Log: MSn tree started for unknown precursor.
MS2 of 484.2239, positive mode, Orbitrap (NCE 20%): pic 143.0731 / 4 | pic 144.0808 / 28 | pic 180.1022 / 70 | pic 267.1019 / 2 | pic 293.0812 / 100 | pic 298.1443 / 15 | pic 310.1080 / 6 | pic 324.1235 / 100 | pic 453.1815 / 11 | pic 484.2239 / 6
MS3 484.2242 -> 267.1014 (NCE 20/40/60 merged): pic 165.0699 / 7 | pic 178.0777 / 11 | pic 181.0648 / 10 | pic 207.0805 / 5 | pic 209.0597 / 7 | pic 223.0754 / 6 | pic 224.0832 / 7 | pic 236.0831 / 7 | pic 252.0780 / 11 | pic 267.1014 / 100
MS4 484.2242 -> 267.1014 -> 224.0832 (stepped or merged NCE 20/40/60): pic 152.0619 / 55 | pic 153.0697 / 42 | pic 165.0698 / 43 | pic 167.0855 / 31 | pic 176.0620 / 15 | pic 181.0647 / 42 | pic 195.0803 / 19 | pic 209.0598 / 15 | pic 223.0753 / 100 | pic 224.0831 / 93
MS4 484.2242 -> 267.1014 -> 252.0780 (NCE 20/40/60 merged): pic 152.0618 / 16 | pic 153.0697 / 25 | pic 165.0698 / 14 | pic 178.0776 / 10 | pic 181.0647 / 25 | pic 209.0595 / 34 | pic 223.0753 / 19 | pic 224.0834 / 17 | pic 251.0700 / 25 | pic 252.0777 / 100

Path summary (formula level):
C29H30N3O4+ -(C12H15N3O)-> C17H15O3+ -(C2H3O)-> C15H12O2+
C29H30N3O4+ -(C12H15N3O)-> C17H15O3+ -(CH3)-> C16H12O3+
Determine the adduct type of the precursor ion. [M+H]+. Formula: C29H29N3O4. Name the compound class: Isoquinolines and derivatives / Isoquinolones and derivatives. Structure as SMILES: COc1ccc(C2C(C(=O)NCCc3c[nH]c4ccccc34)c3ccccc3C(=O)N2C)cc1OC.
